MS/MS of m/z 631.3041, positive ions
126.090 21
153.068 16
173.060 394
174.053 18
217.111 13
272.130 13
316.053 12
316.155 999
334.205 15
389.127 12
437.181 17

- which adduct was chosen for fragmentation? [2M+H]+
- Elemental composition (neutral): C18H21NO4
- Structure, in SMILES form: Cc1c(C(=O)N2CCOC3COCCC32)oc2c(C)cccc12
- Which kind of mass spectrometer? Bruker timsTOF Pro 2
- Which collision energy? 40 eV
- CCS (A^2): 241.9
